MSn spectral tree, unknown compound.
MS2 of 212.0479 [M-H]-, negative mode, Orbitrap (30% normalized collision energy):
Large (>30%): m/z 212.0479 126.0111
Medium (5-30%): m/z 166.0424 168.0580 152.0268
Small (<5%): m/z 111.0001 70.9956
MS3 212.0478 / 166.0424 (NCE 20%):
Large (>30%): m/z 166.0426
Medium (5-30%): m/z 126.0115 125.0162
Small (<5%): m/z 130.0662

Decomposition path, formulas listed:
C10H11ClNO2-, minus CH2O2 gives C9H9ClN-
{"formula": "C10H12ClNO2", "smiles": "C(C)(C)(Nc1ccc(Cl)cc1)C(=O)O"}
